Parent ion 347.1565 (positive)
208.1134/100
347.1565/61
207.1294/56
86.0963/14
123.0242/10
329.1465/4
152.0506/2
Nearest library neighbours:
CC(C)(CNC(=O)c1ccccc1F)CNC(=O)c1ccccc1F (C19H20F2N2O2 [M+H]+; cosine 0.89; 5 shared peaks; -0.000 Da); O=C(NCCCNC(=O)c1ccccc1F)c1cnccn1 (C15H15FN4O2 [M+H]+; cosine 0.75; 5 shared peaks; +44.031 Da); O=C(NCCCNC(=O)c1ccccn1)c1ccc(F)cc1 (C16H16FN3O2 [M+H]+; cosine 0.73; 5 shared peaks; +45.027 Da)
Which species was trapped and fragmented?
[M+H]+
Formula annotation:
C19H20F2N2O2
Propose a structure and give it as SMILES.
CC(C)(CNC(=O)c1cccc(F)c1)CNC(=O)c1cccc(F)c1
Which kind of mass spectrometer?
Orbitrap ID-X
Which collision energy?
NCE 20
